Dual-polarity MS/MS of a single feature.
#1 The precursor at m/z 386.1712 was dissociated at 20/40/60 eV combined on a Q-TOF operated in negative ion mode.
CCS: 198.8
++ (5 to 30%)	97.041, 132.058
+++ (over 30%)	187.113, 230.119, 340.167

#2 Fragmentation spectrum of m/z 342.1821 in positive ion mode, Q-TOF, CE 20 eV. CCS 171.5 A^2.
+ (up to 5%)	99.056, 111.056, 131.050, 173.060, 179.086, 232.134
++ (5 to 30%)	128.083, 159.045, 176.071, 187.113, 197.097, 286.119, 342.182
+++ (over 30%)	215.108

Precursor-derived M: 341.1730 from 386.1712 as [M+HCOO]-, 341.1748 from 342.1821 as [M+H]+.
{"formula": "C19H23N3O3", "fragments": "from the [M+HCOO]- precursor, 340.167 C19H22N3O3-, 230.119 C14H16NO2-, 187.113 C13H15O-, 132.058 C7H6N3-, 97.041 C4H5N2O-", "smiles": "Cc1noc(CCNC(=O)C2CC23CC(C)(C)Oc2ccccc23)n1"}
